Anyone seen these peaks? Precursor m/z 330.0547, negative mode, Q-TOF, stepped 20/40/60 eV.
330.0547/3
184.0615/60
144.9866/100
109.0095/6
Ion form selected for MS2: [M-H]-. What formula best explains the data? C14H15ClFNO5. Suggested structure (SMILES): O=C(O)C1CN(C(=O)CCOc2ccc(F)cc2Cl)CCO1.
